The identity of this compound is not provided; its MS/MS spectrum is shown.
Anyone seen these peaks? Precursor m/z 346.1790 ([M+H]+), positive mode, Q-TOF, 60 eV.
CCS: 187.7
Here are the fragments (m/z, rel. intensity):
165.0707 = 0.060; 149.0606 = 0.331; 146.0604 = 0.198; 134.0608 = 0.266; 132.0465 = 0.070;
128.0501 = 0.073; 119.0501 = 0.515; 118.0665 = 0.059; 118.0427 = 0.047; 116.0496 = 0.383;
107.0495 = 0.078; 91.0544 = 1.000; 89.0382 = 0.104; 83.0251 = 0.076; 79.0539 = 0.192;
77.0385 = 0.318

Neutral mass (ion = [M+H]+): 346.1790 - 1.0073 = 345.1717 Da.
formula_candidates=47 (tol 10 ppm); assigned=C18H23N3O4; error=+8.3 ppm; rdbe=9
Breaking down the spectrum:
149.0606 C9H9O2+, loss of C9H15N3O2
146.0604 C9H8NO+, loss of C9H16N2O3
134.0608 C8H8NO+, loss of C10H16N2O3
119.0501 C8H7O+, loss of C10H17N3O3
116.0496 C8H6N+, loss of C10H18N2O4
91.0544 C7H7+, loss of C11H17N3O4; benzyl/tropylium
77.0385 C6H5+, loss of C12H19N3O4; phenyl
Substructure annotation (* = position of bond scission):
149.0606 *C(=O)c1ccccc1COC
146.0604 *CNC(=O)c1ccccc1C*
119.0501 *c1ccccc1COC
91.0544 *Cc1ccccc1*
Output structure c1(C2CC(O)C(CNC(=O)c3ccccc3COC)C2)nc(C)no1, formula C18H23N3O4.
